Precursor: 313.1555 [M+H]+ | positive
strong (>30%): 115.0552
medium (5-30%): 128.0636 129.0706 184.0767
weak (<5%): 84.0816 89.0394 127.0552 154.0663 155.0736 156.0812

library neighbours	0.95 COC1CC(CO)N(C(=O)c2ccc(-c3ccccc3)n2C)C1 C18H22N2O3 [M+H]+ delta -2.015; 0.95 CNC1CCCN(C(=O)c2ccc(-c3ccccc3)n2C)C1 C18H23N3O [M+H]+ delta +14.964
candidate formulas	C15H21FN2O4 (-1.0 ppm), C18H20N2O3 (+2.7 ppm), C14H24F3O2P (+5.2 ppm), C18H20F4 (-6.1 ppm); 36 CHNOPSFCl formulas within 10 ppm
formula	C18H20N2O3
smiles	N1(C(=O)c2ccc(-c3ccccc3)n2C)CCC(C)(C(=O)O)C1
instrument	Bruker timsTOF Pro 2
collision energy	60 eV
ccs	175.7
